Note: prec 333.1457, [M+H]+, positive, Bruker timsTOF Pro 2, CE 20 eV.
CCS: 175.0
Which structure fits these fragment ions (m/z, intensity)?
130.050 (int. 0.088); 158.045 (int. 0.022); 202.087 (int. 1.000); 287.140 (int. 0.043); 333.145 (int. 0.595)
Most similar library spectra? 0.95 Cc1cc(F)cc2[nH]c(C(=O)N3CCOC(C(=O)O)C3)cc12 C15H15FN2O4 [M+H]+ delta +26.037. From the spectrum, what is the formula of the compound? C17H20N2O5. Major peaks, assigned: 287.140 C16H19N2O3+, 202.087 C12H12NO2+, 130.050 C5H8NO3+. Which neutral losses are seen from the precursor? CH2O2 (formic acid (or H2O + CO)) to 287.140. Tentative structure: COCCn1cc(C(=O)N2CCOC(C(=O)O)C2)c2ccccc21.
